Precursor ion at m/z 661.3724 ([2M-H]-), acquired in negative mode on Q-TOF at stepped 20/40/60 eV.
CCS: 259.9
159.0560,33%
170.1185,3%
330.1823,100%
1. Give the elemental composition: C18H25N3O3
2. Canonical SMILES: CCC(OC1CCCC1)C(=O)NC(C)c1ccc2[nH]c(=O)[nH]c2c1
